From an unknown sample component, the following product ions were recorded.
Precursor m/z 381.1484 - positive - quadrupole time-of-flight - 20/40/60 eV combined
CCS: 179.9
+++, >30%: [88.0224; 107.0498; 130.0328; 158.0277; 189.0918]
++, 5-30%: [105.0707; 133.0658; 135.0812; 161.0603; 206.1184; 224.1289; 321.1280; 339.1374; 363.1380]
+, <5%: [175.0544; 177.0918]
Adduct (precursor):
[M+H]+
What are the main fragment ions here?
189.0918 C12H13O2+, 158.0277 C6H8NO2S+, 130.0328 C5H8NOS+, 107.0498 C7H7O+, 88.0224 C3H6NS+
Diagnostic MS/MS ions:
107.0498 = hydroxybenzyl
Which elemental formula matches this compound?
C18H24N2O5S
What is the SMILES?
CCOc1ccc(CC(CNC(=O)C2CSCN2C(C)=O)C(=O)O)cc1
Chemical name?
3-[(3-acetyl-1,3-thiazolidin-4-yl)formamido]-2-[(4-ethoxyphenyl)methyl]propanoic acid
